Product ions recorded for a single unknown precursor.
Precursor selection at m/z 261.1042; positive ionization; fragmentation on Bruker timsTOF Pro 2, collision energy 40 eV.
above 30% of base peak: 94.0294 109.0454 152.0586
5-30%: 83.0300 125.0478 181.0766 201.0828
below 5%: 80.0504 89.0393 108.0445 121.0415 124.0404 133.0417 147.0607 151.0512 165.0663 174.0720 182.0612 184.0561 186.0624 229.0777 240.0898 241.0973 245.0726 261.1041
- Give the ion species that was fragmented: [M+H]+
- Neutral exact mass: 260.0961
- Any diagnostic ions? 109.0454 = fluorobenzyl
- Composition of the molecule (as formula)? C14H13FN2O2
- Rings/DBs: 9
- Does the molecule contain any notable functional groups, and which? ester; methoxy; aniline nitrogen; benzene ring; pyridine; aryl fluoride
- Canonical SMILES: COC(=O)c1cncc(NCc2ccc(F)cc2)c1
- Name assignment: methyl 5-{[(4-fluorophenyl)methyl]amino}pyridine-3-carboxylate
